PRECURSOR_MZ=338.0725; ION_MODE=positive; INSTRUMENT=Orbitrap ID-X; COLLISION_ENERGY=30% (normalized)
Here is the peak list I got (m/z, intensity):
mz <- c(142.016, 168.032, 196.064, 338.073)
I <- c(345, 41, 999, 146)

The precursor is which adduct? [M+H]+. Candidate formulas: C15H16ClN3O2S (+0.1 ppm), C14H18Cl2FNO3 (+1.3 ppm), C10H19ClF3N3S2 (-2.6 ppm), C11H14F3N5S2 (+2.8 ppm); 48 CHNOPSFCl formulas within 5 ppm. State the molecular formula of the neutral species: C15H16ClN3O2S. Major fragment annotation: 196.064 C9H11ClN3+; 168.032 C7H7ClN3+; 142.016 C5H5ClN3+. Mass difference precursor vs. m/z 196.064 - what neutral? C6H6O2S. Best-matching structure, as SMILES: O=S(=O)(c1ccccc1)C1CCN(c2ncc(Cl)cn2)CC1.
